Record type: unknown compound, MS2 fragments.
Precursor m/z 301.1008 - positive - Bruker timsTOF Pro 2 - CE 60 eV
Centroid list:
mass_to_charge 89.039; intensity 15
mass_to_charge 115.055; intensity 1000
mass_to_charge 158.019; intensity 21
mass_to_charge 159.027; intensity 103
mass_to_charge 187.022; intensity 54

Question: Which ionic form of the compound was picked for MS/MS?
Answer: [M+H]+
Question: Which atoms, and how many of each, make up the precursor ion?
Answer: C16H17N2O2S+
Question: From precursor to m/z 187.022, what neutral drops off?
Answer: C5H10N2O
Question: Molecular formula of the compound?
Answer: C16H16N2O2S
Question: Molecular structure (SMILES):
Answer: c1(-c2ccccc2)ccsc1C(=O)N1CCC(C(N)=O)C1
